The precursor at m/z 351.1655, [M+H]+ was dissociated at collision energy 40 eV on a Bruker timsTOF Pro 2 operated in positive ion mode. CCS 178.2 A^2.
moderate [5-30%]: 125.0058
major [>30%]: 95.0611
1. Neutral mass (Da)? 350.1577
2. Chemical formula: C17H23FN4OS
3. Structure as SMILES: c1scc(C(=O)N(C)CC2CC(F)CN2Cc2ccnn2C)c1C
